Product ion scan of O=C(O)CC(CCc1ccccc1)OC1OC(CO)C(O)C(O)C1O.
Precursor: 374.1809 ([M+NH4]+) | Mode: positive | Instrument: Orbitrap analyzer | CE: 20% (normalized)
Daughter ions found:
195.1017  44 "C11H15O3+"
177.0912  100 "C11H13O2+"
159.0805  77 "C11H11O+"
131.0855  8 "C10H11+"
117.0698  33 "C9H9+"
91.0545  3 "C7H7+"
